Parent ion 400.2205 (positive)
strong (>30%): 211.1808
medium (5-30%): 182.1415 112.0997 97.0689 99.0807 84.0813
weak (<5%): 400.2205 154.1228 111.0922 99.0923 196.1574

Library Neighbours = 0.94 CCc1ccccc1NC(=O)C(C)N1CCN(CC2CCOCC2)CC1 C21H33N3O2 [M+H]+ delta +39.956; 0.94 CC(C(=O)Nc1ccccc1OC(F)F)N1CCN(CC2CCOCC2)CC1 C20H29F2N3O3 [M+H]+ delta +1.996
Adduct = [M+H]+
Formula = C20H28F3N3O2
Fragments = 211.1808 C12H23N2O+, 182.1415 C10H18N2O+, 154.1228 C9H16NO+, 112.0997 C6H12N2+, 99.0807 C6H11O+, 84.0813 C5H10N+
Smiles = CC(C(=O)Nc1ccccc1C(F)(F)F)N1CCN(CC2CCOCC2)CC1
Instrument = Bruker timsTOF Pro 2
Collision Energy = 40 eV
Ccs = 187.8
